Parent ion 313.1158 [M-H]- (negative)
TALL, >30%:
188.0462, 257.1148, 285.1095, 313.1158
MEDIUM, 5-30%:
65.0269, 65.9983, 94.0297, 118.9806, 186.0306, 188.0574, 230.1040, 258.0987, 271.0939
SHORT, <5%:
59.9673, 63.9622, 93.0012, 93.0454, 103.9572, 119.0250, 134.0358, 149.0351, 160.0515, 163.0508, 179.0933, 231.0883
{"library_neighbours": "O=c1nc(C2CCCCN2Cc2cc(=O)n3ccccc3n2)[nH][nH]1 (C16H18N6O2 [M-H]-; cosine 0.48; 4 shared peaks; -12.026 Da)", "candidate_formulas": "C10H20F2N4O3S (+2.1 ppm), C13H14N8O2 (-2.9 ppm), C15H17F3N2O2 (-3.6 ppm); 24 CHNOPSFCl formulas within 5 ppm", "formula": "C13H14N8O2", "rdbe": "11", "class": "Organonitrogen compounds / Amines", "smiles": "O=c1c(-n2ccnn2)c[nH]n1-c1cc(N2CCOCC2)ncn1", "name": "Molidustat", "instrument": "Orbitrap ID-X, MSn scans merged into one pseudo-MS2", "collision_energy": "NCE 20/30/40/60 merged"}
